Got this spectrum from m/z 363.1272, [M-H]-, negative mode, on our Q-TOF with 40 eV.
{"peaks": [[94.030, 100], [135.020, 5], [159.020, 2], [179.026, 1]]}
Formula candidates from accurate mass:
C17H18F2N4O3 (-0.6 ppm), C19H25ClN2OS (-8.6 ppm), C11H27Cl2FN6S (-9.4 ppm); 105 CHNOPSFCl formulas within 10 ppm
Empirical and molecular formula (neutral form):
C17H18F2N4O3
Annotated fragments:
135.020 C6H3N2O2-; 94.030 C5H4NO-
Tentative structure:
O=C(Nc1cccnc1OCC(F)F)N1CCC(Oc2cccnc2)C1
